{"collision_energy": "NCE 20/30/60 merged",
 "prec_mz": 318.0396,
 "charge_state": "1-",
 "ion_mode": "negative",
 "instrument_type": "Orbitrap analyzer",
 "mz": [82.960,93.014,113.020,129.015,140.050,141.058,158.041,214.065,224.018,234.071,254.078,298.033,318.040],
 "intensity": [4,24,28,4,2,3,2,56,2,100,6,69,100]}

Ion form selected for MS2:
[M-H]-
Molecular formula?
C16H11F2NO2S
Which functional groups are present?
aniline nitrogen, sulfonamide, benzene ring, aryl fluoride
Which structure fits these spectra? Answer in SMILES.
O=S(=O)(Nc1ccc2ccccc2c1)c1c(F)cccc1F
Best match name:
2,6-difluoro-N-(2-naphthyl)benzenesulfonamide
